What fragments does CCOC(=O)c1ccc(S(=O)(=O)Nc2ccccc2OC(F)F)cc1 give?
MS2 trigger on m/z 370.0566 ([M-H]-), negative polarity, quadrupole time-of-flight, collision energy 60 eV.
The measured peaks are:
# +++ (above 30% of base peak)
165.0557,149.0612 [C9H9O2-],137.0244,120.0218 [C7H4O2-],118.0301 [C7H4NO-]
# ++ (5-30%)
93.0348 [C6H5O-],92.0267 [C6H4O-],76.0317 [C6H4-]
